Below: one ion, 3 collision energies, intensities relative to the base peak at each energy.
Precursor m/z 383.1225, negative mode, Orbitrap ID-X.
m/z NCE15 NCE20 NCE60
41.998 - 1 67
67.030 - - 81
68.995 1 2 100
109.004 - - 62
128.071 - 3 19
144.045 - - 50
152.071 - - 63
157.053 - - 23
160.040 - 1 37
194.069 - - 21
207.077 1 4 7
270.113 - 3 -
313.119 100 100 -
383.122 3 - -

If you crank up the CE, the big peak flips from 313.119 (C17H17N2O4-) to 68.995 (CF3-).
Question: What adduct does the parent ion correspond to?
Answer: [M-H]-
Question: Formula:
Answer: C18H19F3N2O4
Question: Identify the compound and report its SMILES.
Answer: O=C(NCC(O)(c1ccccc1)C(F)(F)F)c1coc(C2CCOCC2)n1
